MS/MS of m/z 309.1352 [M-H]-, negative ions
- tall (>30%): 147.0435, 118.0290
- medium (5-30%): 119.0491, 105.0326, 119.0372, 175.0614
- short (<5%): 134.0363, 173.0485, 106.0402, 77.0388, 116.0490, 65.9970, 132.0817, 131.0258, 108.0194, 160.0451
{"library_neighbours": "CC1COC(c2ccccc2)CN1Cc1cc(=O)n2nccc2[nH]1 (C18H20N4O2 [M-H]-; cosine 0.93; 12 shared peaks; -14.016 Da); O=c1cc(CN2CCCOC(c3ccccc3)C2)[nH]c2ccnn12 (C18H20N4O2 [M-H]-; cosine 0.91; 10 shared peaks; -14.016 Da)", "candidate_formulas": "C14H22ClF3N2 (+0.4 ppm), C9H19F5N4O2 (-1.1 ppm), C17H18N4O2 (-1.6 ppm), C9H20ClFN8O (-2.5 ppm), C14H27FO2S2 (-3.8 ppm); 31 CHNOPSFCl formulas within 10 ppm", "formula": "C17H18N4O2", "fragments": "175.0614 C8H7N4O-; 134.0363 C6H4N3O-; 119.0491 C8H7O-", "smiles": "O=c1cc(CN2CCOC(c3ccccc3)C2)[nH]c2ccnn12", "name": "5-[(2-phenylmorpholin-4-yl)methyl]-4H,7H-pyrazolo[1,5-a]pyrimidin-7-one", "instrument": "Bruker timsTOF Pro 2", "collision_energy": "60 eV", "ccs": "180.8"}
